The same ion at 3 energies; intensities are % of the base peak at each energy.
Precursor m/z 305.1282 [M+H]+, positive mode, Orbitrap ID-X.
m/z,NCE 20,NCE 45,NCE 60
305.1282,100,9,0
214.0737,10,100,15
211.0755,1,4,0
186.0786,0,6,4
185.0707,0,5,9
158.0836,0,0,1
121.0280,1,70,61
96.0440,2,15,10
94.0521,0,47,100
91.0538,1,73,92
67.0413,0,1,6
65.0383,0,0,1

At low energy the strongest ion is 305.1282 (C19H17N2O2+), but at high energy 94.0521 (C5H6N2+) outgrows it.
Composition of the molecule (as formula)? C19H16N2O2. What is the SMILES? O=C(Nc1cccnc1)c1ccc(OCc2ccccc2)cc1.
